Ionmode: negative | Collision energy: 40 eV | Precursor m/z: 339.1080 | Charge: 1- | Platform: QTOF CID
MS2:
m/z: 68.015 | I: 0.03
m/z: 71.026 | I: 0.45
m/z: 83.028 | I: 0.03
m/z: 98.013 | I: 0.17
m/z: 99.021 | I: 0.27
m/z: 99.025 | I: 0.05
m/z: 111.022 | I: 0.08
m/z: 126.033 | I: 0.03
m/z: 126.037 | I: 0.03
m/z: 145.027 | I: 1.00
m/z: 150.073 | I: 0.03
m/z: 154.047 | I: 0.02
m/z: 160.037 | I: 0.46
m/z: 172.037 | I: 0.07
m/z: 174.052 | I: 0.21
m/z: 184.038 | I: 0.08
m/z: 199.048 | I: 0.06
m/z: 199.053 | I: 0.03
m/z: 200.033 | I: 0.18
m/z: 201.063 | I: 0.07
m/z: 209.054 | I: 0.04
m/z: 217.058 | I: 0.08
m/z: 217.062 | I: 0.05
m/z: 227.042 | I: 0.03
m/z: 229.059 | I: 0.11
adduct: [M-H]-
neutral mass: 340.1147
precursor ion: C15H14F3N4O2-
fragments: 229.059 C10H8F3N2O-, 200.033 C9H5F3NO-, 184.038 C9H5F3N-, 174.052 C8H7F3N-, 160.037 C7H5F3N-, 145.027 C7H4F3-, 111.022 C4H3N2O2-, 71.026 C2H3N2O-
formula: C15H15F3N4O2
rdbe: 9
groups: amide, aniline nitrogen, benzene ring, trifluoromethyl
smiles: O=C(CNc1cccc(C(F)(F)F)c1)NCc1nc(C2CC2)no1
